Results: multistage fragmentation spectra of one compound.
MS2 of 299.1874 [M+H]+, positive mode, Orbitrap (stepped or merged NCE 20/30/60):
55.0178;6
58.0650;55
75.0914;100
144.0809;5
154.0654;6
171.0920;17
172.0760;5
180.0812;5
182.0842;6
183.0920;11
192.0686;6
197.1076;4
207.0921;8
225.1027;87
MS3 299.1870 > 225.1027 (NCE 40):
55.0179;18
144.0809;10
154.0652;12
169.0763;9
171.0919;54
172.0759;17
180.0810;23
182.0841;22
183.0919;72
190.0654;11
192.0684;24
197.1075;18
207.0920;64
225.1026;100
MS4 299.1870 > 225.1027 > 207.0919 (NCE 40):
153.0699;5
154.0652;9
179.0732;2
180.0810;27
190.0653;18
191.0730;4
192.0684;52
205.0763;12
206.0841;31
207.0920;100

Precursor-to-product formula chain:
C17H23N4O+ -(C3H10N2)-> C14H13N2O+ -(H2O)-> C14H11N2+
1. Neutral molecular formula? C17H22N4O
2. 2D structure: C=CC(=O)Nc1cccc(-c2c[nH]cc2CN(C)CCN)c1
